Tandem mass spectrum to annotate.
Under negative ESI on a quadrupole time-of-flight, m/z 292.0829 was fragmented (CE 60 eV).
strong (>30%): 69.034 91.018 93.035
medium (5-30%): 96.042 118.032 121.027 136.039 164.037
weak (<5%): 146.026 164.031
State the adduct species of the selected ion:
[M-H]-
Formula:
C14H15NO6
What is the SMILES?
c1(C(=O)N2CCC(O)(C(=O)O)CC2)ccc2c(c1)OCO2
